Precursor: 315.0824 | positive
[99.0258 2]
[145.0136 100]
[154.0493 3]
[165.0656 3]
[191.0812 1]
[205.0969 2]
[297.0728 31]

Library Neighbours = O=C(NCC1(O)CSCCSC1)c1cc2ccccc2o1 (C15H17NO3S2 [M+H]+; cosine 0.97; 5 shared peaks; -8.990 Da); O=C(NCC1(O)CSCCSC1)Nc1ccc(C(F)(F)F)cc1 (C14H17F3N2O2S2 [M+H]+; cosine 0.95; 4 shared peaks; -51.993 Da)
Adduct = [M+H]+
Formula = C13H18N2O3S2
Precursor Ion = C13H19N2O3S2+
Smiles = Cn1cccc(C(=O)NCC2(O)CSCCSC2)c1=O
Instrument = Orbitrap ID-X
Collision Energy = NCE 20
